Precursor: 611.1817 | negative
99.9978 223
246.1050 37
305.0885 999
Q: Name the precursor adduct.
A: [2M-H]-
Q: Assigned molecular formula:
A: C14H15FN4OS
Q: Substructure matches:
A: urea, benzene ring, aryl fluoride
Q: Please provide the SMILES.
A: O=C(Nc1nncs1)NC(c1ccc(F)cc1)C1CCC1
Q: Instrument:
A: Bruker timsTOF Pro 2
Q: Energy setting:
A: stepped 20/40/60 eV
Q: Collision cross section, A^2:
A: 246.2
